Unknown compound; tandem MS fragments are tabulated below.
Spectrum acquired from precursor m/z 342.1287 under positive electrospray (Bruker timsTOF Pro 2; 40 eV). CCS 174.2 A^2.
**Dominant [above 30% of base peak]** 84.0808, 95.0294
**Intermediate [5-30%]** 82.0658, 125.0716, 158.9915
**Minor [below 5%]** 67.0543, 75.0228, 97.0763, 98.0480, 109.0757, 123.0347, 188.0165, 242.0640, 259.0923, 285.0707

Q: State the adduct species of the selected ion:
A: [M+H]+
Q: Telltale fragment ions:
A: 84.0808 = tetrahydropyridinium (piperidine type)
Q: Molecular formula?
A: C15H20FN3O3S
Q: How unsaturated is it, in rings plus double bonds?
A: 7
Q: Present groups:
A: sulfonamide; urea; benzene ring; piperidine; aryl fluoride
Q: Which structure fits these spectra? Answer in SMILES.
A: C=CCNC(=O)N1CCCC(NS(=O)(=O)c2cccc(F)c2)C1
